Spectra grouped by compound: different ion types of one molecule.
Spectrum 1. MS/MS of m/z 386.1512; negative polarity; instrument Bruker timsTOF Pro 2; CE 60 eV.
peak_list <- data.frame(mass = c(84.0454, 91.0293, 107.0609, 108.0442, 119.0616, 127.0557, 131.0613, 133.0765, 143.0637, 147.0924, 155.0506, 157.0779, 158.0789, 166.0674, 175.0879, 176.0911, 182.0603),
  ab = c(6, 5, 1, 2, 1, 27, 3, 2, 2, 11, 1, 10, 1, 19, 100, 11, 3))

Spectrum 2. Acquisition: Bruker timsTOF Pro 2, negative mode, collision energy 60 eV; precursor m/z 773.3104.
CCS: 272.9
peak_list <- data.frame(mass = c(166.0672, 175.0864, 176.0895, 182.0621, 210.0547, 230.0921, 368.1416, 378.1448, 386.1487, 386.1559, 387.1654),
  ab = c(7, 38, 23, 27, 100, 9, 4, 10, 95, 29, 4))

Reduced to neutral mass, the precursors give 387.1585 from 386.1512 as [M-H]-; 387.1588 from 773.3104 as [2M-H]-.
Formula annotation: C23H21N3O3. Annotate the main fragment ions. from the [2M-H]- precursor, 230.0921 C12H12N3O2-, 210.0547 C13H8NO2-, 182.0621 C12H8NO-, 175.0864 C10H11N2O-, 166.0672 C12H8N-. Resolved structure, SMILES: O=C(CNC(=O)c1ccc2ccccc2c1)Nc1cccc(N2CCCC2=O)c1.
